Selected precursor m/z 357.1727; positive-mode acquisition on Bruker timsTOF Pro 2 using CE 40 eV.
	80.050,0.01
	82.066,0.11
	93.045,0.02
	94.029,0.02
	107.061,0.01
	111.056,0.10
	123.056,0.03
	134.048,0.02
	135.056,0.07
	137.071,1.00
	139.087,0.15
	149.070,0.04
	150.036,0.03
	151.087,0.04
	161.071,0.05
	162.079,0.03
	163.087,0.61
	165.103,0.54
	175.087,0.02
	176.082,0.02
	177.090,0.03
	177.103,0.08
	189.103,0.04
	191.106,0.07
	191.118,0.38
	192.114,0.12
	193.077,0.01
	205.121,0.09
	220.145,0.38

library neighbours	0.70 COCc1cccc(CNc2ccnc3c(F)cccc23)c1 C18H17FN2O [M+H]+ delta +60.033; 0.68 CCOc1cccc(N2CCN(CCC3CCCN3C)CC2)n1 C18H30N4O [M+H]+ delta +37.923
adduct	[M+H]+
formula	C19H21FN4O2
rdbe	11
smiles	CCOc1cccc(N2CCN(Cc3nc4cc(F)ccc4o3)CC2)n1
